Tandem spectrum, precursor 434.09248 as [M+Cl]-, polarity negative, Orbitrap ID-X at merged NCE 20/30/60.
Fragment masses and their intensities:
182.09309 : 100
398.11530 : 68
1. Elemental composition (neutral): C18H20F3N3O2S
2. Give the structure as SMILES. c1(Cc2cnc(NC(=O)C(N)C3CCOCC3)s2)ccc(C(F)(F)F)cc1
